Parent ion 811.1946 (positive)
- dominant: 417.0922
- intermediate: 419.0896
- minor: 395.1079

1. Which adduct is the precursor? [2M+Na]+
2. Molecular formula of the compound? C18H22N2O4S2
3. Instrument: Bruker timsTOF Pro 2
4. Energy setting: 40 eV
5. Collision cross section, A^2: 268.5
